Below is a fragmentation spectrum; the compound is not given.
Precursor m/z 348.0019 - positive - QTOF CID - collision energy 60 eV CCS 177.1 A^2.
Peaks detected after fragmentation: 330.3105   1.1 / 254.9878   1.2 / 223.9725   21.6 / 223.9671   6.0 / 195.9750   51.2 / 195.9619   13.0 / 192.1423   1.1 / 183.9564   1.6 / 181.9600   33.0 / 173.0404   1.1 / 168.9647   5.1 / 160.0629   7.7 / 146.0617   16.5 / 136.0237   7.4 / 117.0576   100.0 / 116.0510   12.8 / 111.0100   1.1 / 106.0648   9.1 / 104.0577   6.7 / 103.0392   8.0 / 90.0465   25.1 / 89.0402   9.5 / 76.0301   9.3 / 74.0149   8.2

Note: [M+H]+ assumed; M = 348.0019 - 1.0073 = 346.9946 Da.
Elemental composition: C11H14BrN3O3S, +2.0 ppm, RDBE 6.
Working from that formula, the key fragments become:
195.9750 C8H7BrN+, loss of C3H8N2O3S
181.9600 C7H5BrN+, loss of C4H10N2O3S
146.0617 C9H8NO+, loss of C2H7BrN2O2S
117.0576 C8H7N+, loss of C3H8BrN2O3S
116.0510 C8H6N+, loss of C3H9BrN2O3S
Best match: NCCNS(=O)(=O)c1cc2c(cc1Br)CCC(=O)N2 [C11H14BrN3O3S]
